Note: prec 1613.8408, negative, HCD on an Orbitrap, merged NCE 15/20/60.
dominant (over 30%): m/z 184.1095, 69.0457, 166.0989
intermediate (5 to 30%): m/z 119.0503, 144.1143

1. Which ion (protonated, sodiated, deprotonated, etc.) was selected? [M+HCOO]-
2. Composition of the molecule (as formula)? C80H113ClN18O13
3. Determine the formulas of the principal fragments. 184.1095 C8H14N3O2-; 166.0989 C8H12N3O-; 69.0457 C3H5N2-
4. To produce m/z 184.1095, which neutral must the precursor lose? C73H100ClN15O13
5. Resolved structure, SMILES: CCNC(=NCCCCC(NC(=O)C(Cc1ccc(O)cc1)NC(=O)C(CO)NC(=O)C(Cc1cccnc1)NC(=O)C(Cc1ccc(Cl)cc1)NC(=O)C(Cc1ccc2ccccc2c1)NC(C)=O)C(=O)NC(CC(C)C)C(=O)NC(CCCCN=C(NCC)NCC)C(=O)N1CCCC1C(=O)NC(C)C(N)=O)NCC
6. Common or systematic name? Ganirelix
